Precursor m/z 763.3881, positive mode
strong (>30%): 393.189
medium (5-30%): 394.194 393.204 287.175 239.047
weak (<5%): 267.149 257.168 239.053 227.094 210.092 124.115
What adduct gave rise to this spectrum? [2M+Na]+. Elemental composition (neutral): C20H26N4O3. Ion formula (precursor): C40H52N8NaO6+. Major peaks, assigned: 393.189 C20H26N4NaO3+, 287.175 C17H23N2O2+. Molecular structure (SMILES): Cc1nc(COc2ccccc2C(=O)N2CCC(NCC3CC3)CC2)no1. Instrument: Bruker timsTOF Pro 2. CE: 60 eV. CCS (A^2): 282.3.
